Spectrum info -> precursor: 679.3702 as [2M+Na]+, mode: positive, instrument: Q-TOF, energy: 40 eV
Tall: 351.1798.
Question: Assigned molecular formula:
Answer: C18H24N4O2
Question: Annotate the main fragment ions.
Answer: 351.1798 C18H24N4NaO2+
